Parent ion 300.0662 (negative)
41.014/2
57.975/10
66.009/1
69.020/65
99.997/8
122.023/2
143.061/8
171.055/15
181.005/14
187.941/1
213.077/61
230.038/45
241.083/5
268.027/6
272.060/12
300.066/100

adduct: [M-H]-
candidate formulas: C7H11F4N7S (+0.7 ppm), C17H13F2NS (-0.7 ppm), C14H11F4NO2 (+2.9 ppm), C12H11N7OS (-3.7 ppm), C9H20NO6PS (-4.7 ppm); 26 CHNOPSFCl formulas within 5 ppm
formula: C12H11N7OS
smiles: O=C(Nc1nncs1)C(Cc1ccccc1)n1cnnn1
instrument: Orbitrap ID-X
collision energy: NCE 20
